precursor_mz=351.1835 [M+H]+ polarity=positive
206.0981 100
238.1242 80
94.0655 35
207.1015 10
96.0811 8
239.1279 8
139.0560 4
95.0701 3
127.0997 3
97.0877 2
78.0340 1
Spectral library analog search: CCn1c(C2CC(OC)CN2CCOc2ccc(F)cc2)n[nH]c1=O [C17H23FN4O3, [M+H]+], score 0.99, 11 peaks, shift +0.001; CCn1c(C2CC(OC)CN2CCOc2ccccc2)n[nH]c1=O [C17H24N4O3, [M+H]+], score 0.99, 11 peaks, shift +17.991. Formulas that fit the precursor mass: C18H27N2O3P (+0.8 ppm), C17H23FN4O3 (+2.3 ppm), C15H20F2N8 (-4.8 ppm), C12H23F5N4O2 (+6.0 ppm); 45 CHNOPSFCl formulas within 10 ppm. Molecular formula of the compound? C17H23FN4O3. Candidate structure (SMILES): CCn1c(C2CC(OC)CN2CCOc2ccccc2F)n[nH]c1=O. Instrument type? Bruker timsTOF Pro 2. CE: 40 eV. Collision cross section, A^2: 181.3.
